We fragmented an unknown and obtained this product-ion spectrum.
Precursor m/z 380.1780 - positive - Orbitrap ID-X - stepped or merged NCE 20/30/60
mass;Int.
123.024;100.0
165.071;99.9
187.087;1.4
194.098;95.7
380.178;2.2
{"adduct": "[M+H]+", "formula": "C22H22FN3O2", "class": "Carbonyl compounds", "name": "droperidol", "smiles": "O=C(CCCN1CC=C(n2c(=O)[nH]c3ccccc32)CC1)c1ccc(F)cc1"}
